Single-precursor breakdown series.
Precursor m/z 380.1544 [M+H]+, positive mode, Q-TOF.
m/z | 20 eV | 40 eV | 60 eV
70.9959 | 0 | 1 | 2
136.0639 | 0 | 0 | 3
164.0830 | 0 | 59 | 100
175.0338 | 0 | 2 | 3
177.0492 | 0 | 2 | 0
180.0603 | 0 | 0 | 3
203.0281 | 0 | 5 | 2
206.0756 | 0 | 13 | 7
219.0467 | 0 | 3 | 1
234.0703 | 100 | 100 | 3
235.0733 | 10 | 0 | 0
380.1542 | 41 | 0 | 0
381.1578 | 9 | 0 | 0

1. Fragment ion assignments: 234.0703 C11H12N3OS+; 206.0756 C10H12N3S+
2. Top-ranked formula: C20H21N5OS
3. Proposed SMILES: Cc1nn(C)c(=O)c(-c2nc(CN(C)Cc3ccc(C#N)cc3)cs2)c1C
